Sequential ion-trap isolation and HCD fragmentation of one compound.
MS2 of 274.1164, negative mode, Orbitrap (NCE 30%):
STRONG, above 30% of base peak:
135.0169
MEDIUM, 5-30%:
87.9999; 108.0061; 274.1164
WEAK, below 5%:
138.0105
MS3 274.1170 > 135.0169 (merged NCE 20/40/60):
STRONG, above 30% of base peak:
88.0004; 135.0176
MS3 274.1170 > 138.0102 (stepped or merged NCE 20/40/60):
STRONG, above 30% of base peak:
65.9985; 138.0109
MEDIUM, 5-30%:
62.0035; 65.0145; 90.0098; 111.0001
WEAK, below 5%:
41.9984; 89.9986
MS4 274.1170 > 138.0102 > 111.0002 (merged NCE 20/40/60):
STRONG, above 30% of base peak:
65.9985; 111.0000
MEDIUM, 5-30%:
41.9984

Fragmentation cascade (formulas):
C12H15F3N3O- -(C8H13NO)-> C4H2F3N2-
C12H15F3N3O- -(C7H14F2)-> C5HFN3O- -(CHN)-> C4FN2O-
- Determine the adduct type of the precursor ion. [M-H]-
- Top-ranked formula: C12H16F3N3O
- Proposed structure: CC(C)C1CC(NC(=O)c2[nH]ncc2C(F)(F)F)C1
